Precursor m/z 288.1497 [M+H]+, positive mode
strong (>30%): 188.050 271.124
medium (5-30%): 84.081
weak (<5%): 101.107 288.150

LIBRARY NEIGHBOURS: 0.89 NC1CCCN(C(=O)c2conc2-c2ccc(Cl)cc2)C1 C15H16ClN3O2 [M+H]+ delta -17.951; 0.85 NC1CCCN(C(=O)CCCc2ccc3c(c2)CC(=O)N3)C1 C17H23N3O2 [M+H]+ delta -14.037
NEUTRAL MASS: 287.1434
CANDIDATE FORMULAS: C19H17N3 (+0.6 ppm), C16H18FN3O (-3.4 ppm), C8H20ClF2N7 (-4.4 ppm); 9 CHNOPSFCl formulas within 5 ppm
FORMULA: C16H18FN3O
FRAGMENTS: 271.124 C16H16FN2O+; 188.050 C11H7FNO+; 101.107 C5H13N2+; 84.081 C5H10N+
GROUPS: amide, primary amine, benzene ring, aryl fluoride
SMILES: NC(CNC(=O)c1c[nH]cc1-c1ccc(F)cc1)C1CC1
INSTRUMENT: Orbitrap ID-X
COLLISION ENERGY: NCE 20%
